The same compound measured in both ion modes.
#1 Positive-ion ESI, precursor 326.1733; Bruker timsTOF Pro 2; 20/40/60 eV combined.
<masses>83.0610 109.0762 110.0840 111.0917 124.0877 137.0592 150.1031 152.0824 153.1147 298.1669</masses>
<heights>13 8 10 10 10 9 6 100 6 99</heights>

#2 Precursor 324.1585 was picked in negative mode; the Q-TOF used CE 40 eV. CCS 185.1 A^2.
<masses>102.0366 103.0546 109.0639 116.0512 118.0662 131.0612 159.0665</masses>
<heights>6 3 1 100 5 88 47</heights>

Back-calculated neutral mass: 325.1660 from 326.1733 as [M+H]+, 325.1658 from 324.1585 as [M-H]-.
Formula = C16H19N7O
Fragments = from the [M+H]+ precursor, 152.0824 C7H10N3O+, 124.0877 C6H10N3+, 111.0917 C6H11N2+, 110.0840 C6H10N2+, 109.0762 C6H9N2+
Smiles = Cc1ccccc1-c1nnn(CC(=O)Nc2c(C)nn(C)c2C)n1
